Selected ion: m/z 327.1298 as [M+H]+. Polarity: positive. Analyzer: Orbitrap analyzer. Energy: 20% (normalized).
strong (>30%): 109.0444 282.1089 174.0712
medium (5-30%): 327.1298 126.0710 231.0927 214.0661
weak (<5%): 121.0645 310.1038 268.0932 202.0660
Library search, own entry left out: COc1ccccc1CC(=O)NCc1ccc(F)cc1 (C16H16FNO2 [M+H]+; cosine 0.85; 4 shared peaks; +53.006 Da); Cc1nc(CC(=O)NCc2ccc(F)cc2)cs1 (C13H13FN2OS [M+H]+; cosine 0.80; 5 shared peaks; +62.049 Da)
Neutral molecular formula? C19H16F2N2O
Can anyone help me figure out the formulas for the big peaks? 310.1038 C19H14F2NO+; 231.0927 C13H12FN2O+; 214.0661 C13H9FNO+; 202.0660 C12H9FNO+; 174.0712 C11H9FN+; 126.0710 C7H9FN+; 109.0444 C7H6F+
Assigned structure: C(=O)(Cc1cccn1-c1ccc(F)cc1)NCc1ccc(F)cc1
Which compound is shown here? 2-[1-(4-FLUOROPHENYL)-1H-PYRROL-2-YL]-N-[(4-FLUOROPHENYL)METHYL]ACETAMIDE
